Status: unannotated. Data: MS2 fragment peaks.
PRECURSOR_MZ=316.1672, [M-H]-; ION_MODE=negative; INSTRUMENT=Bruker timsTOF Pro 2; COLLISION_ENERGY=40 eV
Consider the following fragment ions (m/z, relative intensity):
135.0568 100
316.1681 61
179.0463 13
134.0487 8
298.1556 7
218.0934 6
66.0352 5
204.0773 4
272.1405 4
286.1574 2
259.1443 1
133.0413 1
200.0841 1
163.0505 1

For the [M-H]- case the neutral comes to 316.1672 + 1.0073 = 317.1745 Da.
How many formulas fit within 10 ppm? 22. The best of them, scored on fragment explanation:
C17H23N3O3 +1.7 ppm, 100%
C11H24N7O2P +4.9 ppm, 99%
C10H20FN9O2 +6.5 ppm, 100%
Candidate C17H23N3O3 preferred (+1.7 ppm, RDBE 8); candidates such as C10H20FN9O2 achieve the same coverage only with more heteroatom kinds.
How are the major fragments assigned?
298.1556 C17H20N3O2-, loss of water (H2O)
218.0934 C11H12N3O2-, loss of C6H10O
204.0773 C10H10N3O2-, loss of C7H12O
179.0463 C8H7N2O3-, loss of C9H15N
135.0568 C7H7N2O-, loss of C10H15NO2
134.0487 C7H6N2O-, loss of C10H16NO2
66.0352 C4H4N-, loss of C13H18N2O3
Q: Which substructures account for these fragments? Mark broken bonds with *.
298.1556 *CCN(CC1(*)CCCCC1)C(=O)c1cc(=O)[nH]c(C2CC2)n1
218.0934 *CCN(C*)C(=O)c1cc(=O)[nH]c(C2CC2)n1
135.0568 *c1cc(=O)[nH]c(C2CC2)n1
134.0487 *c1cc(=O)[nH]c(C2CC2)n1
Output: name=2-cyclopropyl-6-{1-oxa-4-azaspiro[5.5]undecane-4-carbonyl}-3,4-dihydropyrimidin-4-one; formula=C17H23N3O3; smiles=O=C(c1cc(=O)[nH]c(C2CC2)n1)N1CCOC2(CCCCC2)C1
